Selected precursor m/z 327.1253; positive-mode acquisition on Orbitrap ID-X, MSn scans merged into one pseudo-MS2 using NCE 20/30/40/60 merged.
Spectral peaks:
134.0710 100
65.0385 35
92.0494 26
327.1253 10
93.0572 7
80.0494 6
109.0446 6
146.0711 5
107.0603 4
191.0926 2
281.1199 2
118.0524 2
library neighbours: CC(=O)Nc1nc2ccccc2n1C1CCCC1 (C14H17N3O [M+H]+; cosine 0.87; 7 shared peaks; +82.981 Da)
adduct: [M+H]+
neutral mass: 326.1179
candidate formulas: C11H23ClN4O3S (+0.3 ppm), C17H15FN4O2 (+0.4 ppm), C13H20F2O7 (+1.0 ppm), C10H15FN10S (-1.7 ppm), C16H19FO6 (+4.5 ppm); 27 CHNOPSFCl formulas within 5 ppm
formula: C17H15FN4O2
precursor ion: C17H16FN4O2+
diagnostic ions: 109.0446 = fluorobenzyl
groups: amide; benzene ring; imidazole; aryl fluoride
smiles: O=C(Cc1ccccc1F)NCC(=O)Nc1nc2ccccc2[nH]1
name: N-{[(1H-1,3-BENZODIAZOL-2-YL)CARBAMOYL]METHYL}-2-(2-FLUOROPHENYL)ACETAMIDE
